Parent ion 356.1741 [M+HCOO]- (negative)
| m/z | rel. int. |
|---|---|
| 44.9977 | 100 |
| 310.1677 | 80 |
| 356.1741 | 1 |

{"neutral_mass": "311.1746", "candidate_formulas": "C15H26N3O2P (-1.2 ppm), C13H29NO5S (-2.4 ppm), C11H23F2N5O3 (-3.2 ppm), C17H21N5O (+4.1 ppm), C13H26FNO6 (+4.8 ppm); 10 CHNOPSFCl formulas within 5 ppm", "formula": "C17H21N5O", "precursor_ion": "C18H22N5O3-", "fragments": "310.1677 C17H20N5O-", "smiles": "C1(C(=O)Nc2cnn(Cc3cccnc3)c2)CC2CC(N)C2C1", "instrument": "Orbitrap ID-X", "collision_energy": "NCE 15%"}
